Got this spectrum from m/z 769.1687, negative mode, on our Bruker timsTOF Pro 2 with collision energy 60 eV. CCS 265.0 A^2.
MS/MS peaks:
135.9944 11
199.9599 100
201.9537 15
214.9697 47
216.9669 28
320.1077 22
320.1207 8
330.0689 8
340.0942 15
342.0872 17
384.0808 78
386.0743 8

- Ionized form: [2M-H]-
- Neutral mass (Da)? 385.0863
- Write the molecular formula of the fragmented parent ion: C32H39Cl2N6O8S2-
- Give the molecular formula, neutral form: C16H20ClN3O4S
- Proposed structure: c1cc(S(=O)(=O)N2CCC(N(CC)CC(=O)O)CC2)c(C#N)cc1Cl
- Give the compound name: 2-{[1-(4-chloro-2-cyanobenzenesulfonyl)piperidin-4-yl](ethyl)amino}acetic acid
